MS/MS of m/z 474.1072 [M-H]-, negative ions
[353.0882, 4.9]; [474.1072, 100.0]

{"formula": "C18H23F2N5O4S2", "rdbe": "9", "smiles": "CC(Nc1cc(NS(=O)(=O)N2CCC2)nc(SCc2cccc(F)c2F)n1)C(O)CO", "instrument": "Orbitrap ID-X", "collision_energy": "NCE 20%"}
